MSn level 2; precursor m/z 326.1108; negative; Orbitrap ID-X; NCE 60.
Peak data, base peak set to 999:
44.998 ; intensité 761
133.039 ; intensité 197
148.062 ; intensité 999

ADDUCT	[M+HCOO]-
FORMULA	C11H15N5O4
CLASS	Purine nucleosides
SMILES	N(C)c1ncnc2c1ncn2C1OC(CO)C(O)C1O
NAME	N6-Methyladenosine
